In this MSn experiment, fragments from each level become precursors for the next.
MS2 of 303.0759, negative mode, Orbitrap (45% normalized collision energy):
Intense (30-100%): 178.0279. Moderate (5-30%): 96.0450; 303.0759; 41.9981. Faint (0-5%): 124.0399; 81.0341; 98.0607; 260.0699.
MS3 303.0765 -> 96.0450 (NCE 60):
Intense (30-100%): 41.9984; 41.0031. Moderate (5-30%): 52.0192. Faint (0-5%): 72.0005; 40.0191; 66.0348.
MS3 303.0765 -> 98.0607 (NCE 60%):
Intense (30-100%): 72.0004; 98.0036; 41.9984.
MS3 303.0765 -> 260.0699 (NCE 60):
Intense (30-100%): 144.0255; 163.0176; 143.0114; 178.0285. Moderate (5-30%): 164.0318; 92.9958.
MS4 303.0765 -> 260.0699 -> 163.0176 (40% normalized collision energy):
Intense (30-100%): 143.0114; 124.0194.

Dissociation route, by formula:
C13H11F4N2O2- -(C8H5F4NO)-> C5H6NO-
C13H11F4N2O2- -(C8H3F4NO)-> C5H8NO-
C13H11F4N2O2- -(CHNO)-> C12H10F4NO- -(C5H7NO)-> C7H3F4-
Precursor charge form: [M-H]-
Predicted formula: C13H12F4N2O2
Annotation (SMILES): O=C1CCCC(C(=O)Nc2ccc(F)c(C(F)(F)F)c2)N1
